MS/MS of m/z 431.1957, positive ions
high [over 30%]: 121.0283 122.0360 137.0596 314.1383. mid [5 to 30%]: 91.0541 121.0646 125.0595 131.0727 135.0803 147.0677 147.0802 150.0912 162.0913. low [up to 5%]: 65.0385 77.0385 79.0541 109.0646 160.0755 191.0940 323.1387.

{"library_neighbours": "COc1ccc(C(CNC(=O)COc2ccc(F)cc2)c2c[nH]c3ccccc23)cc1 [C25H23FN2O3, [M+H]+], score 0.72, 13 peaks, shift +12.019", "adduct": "[M+H]+", "neutral_mass": "430.1893", "formula": "C26H26N2O4", "fragments": "314.1383 C18H20NO4+; 162.0913 C10H12NO+; 150.0912 C9H12NO+; 137.0596 C8H9O2+; 131.0727 C9H9N+; 122.0360 C7H6O2+; 121.0646 C8H9O+; 121.0283 C7H5O2+", "diagnostic_ions": "91.0541 = benzyl/tropylium", "smiles": "COc1ccc(C(CNC(=O)COc2ccccc2OC)c2c[nH]c3ccccc23)cc1", "instrument": "Orbitrap ID-X, MSn scans merged into one pseudo-MS2", "collision_energy": "merged NCE 15/20/40/60"}
